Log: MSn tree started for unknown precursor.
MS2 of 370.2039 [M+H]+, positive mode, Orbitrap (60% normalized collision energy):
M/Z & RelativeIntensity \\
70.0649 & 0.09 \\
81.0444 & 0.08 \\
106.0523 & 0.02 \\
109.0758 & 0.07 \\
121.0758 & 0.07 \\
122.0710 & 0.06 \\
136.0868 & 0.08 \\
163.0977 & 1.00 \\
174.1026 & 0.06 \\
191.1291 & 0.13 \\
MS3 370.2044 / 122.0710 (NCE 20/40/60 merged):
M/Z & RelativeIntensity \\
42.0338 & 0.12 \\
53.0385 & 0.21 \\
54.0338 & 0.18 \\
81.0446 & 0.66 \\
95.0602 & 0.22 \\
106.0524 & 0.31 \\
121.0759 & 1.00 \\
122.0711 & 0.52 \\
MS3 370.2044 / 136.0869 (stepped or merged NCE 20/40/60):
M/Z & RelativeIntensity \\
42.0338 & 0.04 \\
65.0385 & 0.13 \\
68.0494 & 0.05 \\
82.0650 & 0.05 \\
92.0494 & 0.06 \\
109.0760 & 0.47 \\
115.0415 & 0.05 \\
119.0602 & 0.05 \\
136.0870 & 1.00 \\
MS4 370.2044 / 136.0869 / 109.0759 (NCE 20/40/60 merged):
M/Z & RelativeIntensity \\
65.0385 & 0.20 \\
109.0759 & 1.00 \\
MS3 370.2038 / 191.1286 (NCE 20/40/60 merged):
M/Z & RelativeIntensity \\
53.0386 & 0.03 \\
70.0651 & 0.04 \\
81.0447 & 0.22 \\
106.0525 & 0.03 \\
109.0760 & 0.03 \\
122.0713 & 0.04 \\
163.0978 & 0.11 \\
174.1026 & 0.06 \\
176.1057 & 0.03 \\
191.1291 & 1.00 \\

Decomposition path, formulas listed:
C20H25FN5O+, minus C14H17FN2O gives C6H8N3+
C20H25FN5O+, minus C13H15FN2O gives C7H10N3+, minus CHN gives C6H9N2+
C20H25FN5O+, minus C10H10FNO gives C10H15N4+
- Which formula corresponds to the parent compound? C20H24FN5O
- What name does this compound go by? (3R)-1-[2-(6-fluoro-1,2,3,4-tetrahydroquinoline-1-carbonyl)-5,6-dimethylpyrimidin-4-yl]pyrrolidin-3-amine
- Annotation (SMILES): Cc1nc(C(=O)N2CCCc3cc(F)ccc32)nc(N2CCC(N)C2)c1C
